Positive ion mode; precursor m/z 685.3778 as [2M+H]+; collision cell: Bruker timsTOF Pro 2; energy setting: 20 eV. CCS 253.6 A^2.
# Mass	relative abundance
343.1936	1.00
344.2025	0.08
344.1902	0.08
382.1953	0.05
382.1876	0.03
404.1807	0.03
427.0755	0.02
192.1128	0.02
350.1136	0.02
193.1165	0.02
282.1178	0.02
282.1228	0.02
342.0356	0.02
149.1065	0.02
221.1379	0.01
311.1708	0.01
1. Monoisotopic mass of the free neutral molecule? 342.1856
2. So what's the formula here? C19H23FN4O
3. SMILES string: c1(F)cccc(C2CC2NC(=O)N2CCC(c3c[nH]nc3C)CC2)c1
